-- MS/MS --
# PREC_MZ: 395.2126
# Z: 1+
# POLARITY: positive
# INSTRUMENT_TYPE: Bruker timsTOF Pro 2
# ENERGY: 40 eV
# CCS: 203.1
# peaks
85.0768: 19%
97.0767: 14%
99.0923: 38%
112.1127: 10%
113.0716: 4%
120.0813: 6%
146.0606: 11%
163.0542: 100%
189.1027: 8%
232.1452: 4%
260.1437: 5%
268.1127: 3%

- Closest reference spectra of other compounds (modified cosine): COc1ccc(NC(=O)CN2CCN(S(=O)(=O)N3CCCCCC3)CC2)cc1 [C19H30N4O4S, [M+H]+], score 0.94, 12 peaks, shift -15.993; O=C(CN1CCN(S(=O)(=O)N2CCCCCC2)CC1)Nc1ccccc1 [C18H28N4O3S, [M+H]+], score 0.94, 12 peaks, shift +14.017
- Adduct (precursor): [M+H]+
- Which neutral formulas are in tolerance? C17H35N2O4PS (-0.5 ppm), C24H27FN2O2 (-0.8 ppm), C19H30N4O3S (+3.7 ppm), C24H30N2OS (-6.5 ppm); 65 CHNOPSFCl formulas within 10 ppm
- Formula: C19H30N4O3S
- What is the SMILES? Cc1cccc(NC(=O)CN2CCN(S(=O)(=O)N3CCCCCC3)CC2)c1
